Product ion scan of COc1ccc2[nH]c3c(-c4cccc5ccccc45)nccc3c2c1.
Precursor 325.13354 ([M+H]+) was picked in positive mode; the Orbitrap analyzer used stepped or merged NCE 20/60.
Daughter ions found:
281.10760 (17), 282.11532 (93), 310.11032 (16), 325.13358 (100)
